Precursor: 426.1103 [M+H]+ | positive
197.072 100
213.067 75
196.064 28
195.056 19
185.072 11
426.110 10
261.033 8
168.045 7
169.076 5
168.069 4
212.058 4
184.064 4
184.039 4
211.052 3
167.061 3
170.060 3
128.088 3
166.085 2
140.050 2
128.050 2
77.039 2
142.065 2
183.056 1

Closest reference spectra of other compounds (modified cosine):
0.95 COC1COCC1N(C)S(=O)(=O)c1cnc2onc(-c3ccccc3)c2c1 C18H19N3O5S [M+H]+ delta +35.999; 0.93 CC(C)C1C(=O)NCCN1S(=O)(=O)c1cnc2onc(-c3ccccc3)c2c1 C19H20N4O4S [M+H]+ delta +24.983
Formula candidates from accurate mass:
C19H18F3N3O3S (+2.2 ppm), C16H22ClF6NOS (+3.6 ppm), C16H14F3N7O4 (-6.9 ppm); 225 CHNOPSFCl formulas within 10 ppm
Elemental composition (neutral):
C19H18F3N3O3S
What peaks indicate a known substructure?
77.039 = phenyl
SMILES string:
CC1(C)C(C(F)(F)F)CCN1S(=O)(=O)c1cnc2onc(-c3ccccc3)c2c1
Instrument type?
Bruker timsTOF Pro 2
Which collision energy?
40 eV
Collision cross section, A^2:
191.5
